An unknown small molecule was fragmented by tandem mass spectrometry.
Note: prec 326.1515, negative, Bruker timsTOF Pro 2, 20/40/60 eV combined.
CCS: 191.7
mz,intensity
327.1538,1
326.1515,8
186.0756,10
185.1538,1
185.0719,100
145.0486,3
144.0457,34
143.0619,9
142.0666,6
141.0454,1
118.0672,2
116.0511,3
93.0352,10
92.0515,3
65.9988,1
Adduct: [M-H]-
Neutral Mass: 327.1583
Precursor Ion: C18H20N3O3-
Fragments: 185.0719 C11H9N2O-; 142.0666 C10H8N-; 93.0352 C6H5O-; 92.0515 C6H6N-
Formula: C18H21N3O3
Rdbe: 10
Groups: alcohol; urea; benzene ring; pyridine
Smiles: O=C(Nc1ccnc(Oc2ccccc2)c1)NC1CCC(O)CC1
Name: 1-(2-phenoxypyridin-4-yl)-3-[(1r,4r)-4-hydroxycyclohexyl]urea
